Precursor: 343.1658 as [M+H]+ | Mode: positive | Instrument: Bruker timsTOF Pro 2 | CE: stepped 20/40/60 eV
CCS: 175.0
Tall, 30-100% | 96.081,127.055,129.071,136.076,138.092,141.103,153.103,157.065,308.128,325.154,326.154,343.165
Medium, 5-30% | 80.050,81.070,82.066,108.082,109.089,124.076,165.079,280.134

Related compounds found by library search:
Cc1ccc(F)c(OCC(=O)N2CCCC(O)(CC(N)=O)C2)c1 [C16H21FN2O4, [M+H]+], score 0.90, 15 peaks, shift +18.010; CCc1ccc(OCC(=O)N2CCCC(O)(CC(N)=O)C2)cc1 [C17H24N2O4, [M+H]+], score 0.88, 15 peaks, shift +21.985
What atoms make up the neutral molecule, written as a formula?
C19H22N2O4
Proposed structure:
C(N)(=O)CC1(O)CCCN(C(=O)COc2ccc3ccccc3c2)C1
